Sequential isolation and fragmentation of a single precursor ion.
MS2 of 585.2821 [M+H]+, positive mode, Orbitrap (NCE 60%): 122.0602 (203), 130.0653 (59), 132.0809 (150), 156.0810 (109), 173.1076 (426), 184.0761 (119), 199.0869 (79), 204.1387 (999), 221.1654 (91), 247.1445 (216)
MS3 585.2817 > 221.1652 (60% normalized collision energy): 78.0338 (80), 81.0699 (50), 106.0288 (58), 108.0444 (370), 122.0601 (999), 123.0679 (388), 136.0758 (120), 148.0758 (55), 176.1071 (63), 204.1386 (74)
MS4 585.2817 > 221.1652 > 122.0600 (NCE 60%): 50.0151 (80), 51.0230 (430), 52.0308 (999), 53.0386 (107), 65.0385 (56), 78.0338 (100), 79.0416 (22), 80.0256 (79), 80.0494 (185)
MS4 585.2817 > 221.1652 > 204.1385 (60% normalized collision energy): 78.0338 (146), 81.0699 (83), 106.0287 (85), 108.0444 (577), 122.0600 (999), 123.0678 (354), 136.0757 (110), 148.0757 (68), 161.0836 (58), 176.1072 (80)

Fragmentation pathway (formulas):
C32H37N6O5+ -(C19H16N4O4)-> C13H21N2O+ -(C6H13N)-> C7H8NO+
C32H37N6O5+ -(C19H16N4O4)-> C13H21N2O+ -(H3N)-> C13H18NO+
{"formula": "C32H36N6O5", "smiles": "COc1ccc(C2(CNC(=O)C(C)(Cc3c[nH]c4ccccc34)NC(=O)Nc3ccc([N+](=O)[O-])cc3)CCCCC2)nc1"}
